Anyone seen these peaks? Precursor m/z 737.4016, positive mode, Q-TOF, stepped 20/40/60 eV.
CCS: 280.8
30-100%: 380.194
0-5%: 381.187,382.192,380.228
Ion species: [2M+Na]+
Neutral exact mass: 357.2052
Determine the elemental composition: C20H27N3O3
What's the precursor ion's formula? C40H54N6NaO6+
